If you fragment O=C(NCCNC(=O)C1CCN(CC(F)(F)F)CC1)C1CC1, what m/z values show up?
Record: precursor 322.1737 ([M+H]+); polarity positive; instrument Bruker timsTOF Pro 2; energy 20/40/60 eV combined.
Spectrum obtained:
69.0338   0.04
93.0575   0.03
106.0655   0.03
107.0733   0.03
110.0217   0.08
112.0375   0.04
112.0761   0.14
138.0533   0.07
164.0689   0.02
166.0483   0.02
166.0847   0.38
176.0687   0.14
194.0796   1.00
236.1372   0.04
237.1218   0.04
322.1744   0.59
